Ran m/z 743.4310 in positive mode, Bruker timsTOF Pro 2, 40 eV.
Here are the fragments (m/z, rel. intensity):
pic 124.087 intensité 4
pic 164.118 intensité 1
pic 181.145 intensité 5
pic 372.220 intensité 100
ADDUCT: [2M+H]+
FORMULA: C20H26FN5O
SMILES: CC(C)(NC(=O)C1CCN(c2ccccc2F)C1)c1nnc2n1CCCC2
